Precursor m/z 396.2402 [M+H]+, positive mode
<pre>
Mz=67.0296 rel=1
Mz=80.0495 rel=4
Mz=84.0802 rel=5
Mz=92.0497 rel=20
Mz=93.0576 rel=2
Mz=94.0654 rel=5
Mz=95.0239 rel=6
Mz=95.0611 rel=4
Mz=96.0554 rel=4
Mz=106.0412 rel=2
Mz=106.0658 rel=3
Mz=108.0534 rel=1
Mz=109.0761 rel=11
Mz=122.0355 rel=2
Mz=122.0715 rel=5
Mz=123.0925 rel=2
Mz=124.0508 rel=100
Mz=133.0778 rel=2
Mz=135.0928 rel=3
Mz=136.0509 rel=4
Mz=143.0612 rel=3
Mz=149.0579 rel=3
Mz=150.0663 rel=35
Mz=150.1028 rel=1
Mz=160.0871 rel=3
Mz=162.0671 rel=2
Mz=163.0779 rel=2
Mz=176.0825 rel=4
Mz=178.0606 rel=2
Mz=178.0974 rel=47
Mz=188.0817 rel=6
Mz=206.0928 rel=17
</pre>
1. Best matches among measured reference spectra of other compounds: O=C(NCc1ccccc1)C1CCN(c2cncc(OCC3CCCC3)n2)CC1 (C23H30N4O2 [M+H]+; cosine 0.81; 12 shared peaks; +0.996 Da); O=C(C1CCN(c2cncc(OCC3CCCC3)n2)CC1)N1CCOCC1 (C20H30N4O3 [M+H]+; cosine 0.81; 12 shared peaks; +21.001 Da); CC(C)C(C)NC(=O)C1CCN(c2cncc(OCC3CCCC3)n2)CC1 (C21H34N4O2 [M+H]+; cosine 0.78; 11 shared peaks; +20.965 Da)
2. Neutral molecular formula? C22H29N5O2
3. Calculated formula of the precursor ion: C22H30N5O2+
4. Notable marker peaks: 84.0802 = tetrahydropyridinium (piperidine type)
5. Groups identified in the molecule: amide; pyridine; piperidine
6. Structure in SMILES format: O=C(NCc1cccnc1)C1CCN(c2cncc(OCC3CCCC3)n2)CC1
7. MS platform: Bruker timsTOF Pro 2
8. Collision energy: 60 eV
9. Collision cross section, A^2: 194.3
